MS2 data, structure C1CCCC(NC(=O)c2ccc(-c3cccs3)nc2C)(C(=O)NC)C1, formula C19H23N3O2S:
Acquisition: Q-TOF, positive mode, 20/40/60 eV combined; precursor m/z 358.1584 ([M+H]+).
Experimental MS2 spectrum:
| m/z | rel. int. | ion |
|---|---|---|
| 202.033 | 999 | C11H8NOS+ |
| 299.122 | 692 | C17H19N2OS+ |
| 174.038 | 577 | C10H8NS+ |
| 358.159 | 465 | C19H24N3O2S+ |
| 147.027 | 191 |  |
